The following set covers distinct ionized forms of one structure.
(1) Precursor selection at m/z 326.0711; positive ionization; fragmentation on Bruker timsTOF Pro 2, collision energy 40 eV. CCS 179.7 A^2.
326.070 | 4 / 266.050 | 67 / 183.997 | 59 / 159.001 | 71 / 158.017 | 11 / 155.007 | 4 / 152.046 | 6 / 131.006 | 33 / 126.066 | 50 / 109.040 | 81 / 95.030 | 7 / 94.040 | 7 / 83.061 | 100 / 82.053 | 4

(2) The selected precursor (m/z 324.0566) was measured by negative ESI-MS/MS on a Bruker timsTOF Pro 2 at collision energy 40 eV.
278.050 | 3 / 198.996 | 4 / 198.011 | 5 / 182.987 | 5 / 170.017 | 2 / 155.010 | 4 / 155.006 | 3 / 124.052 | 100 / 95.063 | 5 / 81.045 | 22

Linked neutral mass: 325.0638 from 326.0711 as [M+H]+, 325.0639 from 324.0566 as [M-H]-
{"formula": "C14H13ClFN3O3", "fragments": "from the [M+H]+ precursor, 266.050 C12H10ClFN3O+; 183.997 C8H4ClFNO+; 126.066 C5H8N3O+; 109.040 C5H5N2O+; 83.061 C4H7N2+", "smiles": "Cn1nccc1C(=O)NC(CC(=O)O)c1ccc(Cl)c(F)c1"}
